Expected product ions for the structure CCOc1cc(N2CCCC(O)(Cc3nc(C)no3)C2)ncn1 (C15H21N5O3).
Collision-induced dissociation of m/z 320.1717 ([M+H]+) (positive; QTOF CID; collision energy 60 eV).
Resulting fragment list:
95.025; 298 / 96.081; 942 / 111.092; 171 / 124.051; 226 / 138.067; 250 / 149.072; 535 / 190.098; 432 / 194.093; 999
Collision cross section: 173.2
